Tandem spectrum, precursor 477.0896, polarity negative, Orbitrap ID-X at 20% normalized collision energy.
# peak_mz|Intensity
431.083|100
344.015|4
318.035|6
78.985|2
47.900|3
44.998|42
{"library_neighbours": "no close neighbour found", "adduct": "[M+HCOO]-", "formula": "C21H21ClN2O4S", "smiles": "O=C(CS(=O)(=O)c1cn(Cc2ccc(Cl)cc2)c2ccccc12)N1CCOCC1"}
